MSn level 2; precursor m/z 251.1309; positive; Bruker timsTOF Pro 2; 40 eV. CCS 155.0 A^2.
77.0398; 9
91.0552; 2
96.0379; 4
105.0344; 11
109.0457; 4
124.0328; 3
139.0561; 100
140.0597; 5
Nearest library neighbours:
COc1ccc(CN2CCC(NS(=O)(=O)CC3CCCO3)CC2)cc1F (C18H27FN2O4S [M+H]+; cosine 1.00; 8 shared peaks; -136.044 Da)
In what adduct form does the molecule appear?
[M+H]+
Which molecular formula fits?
C12H15FN4O
Determine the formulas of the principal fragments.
139.0561 C8H8FO+; 109.0457 C7H6F+; 105.0344 C7H5O+; 96.0379 C6H5F+
To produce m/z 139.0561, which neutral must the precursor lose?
C4H8N4
Predicted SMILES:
COc1ccc(CNc2nc(C)nn2C)cc1F
